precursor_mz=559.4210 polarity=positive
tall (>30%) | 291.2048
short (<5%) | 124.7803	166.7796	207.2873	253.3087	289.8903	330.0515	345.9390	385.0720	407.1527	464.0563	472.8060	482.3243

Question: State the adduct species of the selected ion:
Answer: [2M+Na]+
Question: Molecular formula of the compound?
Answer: C15H28N2O2
Question: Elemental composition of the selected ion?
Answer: C30H56N4NaO4+
Question: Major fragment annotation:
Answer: 291.2048 C15H28N2NaO2+
Question: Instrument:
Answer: Bruker timsTOF Pro 2
Question: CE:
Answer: 60 eV
Question: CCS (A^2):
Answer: 233.9
